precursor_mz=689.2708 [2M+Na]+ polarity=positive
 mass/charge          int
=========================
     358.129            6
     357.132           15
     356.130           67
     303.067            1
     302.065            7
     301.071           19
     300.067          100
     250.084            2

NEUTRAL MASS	333.1399
FORMULA	C18H23NO3S
PRECURSOR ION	C36H46N2NaO6S2+
FRAGMENTS	356.130 C18H23NNaO3S+; 300.067 C14H15NNaO3S+
RDBE	8
GROUPS	amide, benzene ring
SMILES	CC(C)(C)S(=O)CCNC(=O)COc1ccc2ccccc2c1
INSTRUMENT	Bruker timsTOF Pro 2
COLLISION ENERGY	40 eV
CCS	260.2
